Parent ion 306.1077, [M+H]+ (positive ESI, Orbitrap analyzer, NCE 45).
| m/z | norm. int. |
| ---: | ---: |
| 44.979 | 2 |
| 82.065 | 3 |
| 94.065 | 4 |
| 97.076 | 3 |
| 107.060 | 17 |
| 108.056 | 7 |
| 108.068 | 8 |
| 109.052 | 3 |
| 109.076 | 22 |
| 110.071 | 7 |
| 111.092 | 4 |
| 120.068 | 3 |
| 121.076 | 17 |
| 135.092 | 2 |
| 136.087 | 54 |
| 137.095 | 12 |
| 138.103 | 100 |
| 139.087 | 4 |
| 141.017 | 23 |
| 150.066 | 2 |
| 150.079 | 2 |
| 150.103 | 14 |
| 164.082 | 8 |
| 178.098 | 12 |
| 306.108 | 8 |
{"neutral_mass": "305.0998", "fragments": "141.017 C7H6FS+; 138.103 C7H12N3+; 136.087 C7H10N3+", "formula": "C15H16FN3OS", "groups": "amide; thioether; benzene ring; pyrazole; aryl fluoride", "smiles": "Cn1nc2c(c1NC(=O)CSc1ccc(F)cc1)CCC2"}
